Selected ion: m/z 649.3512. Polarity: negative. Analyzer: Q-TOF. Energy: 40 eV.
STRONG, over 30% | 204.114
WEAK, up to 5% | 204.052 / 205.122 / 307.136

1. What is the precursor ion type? [2M-H]-
2. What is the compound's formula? C19H23N3O2
3. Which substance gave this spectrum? N-[(4-hydroxy-3-methylphenyl)methyl]-1-(1-methyl-1H-pyrazol-5-yl)bicyclo[2.1.1]hexane-5-carboxamide
4. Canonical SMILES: C1CC2(c3ccnn3C)CC1C2C(=O)NCc1ccc(O)c(C)c1
